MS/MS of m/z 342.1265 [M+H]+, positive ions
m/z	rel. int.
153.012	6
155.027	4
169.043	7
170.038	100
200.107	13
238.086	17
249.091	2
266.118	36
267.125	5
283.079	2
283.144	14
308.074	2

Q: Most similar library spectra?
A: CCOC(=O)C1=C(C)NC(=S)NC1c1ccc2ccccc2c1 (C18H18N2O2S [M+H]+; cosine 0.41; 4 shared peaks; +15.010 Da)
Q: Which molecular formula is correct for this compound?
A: C18H19N3O2S
Q: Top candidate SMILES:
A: CCOc1ccc2ccccc2c1C1NC(=S)NC(C)=C1C(N)=O
Q: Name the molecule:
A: 4-(2-ethoxy-1-naphthyl)-6-methyl-2-thioxo-1,2,3,4-tetrahydro-5-pyrimidinecarboxamide
Q: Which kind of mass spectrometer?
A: Orbitrap ID-X
Q: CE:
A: 20% (normalized)
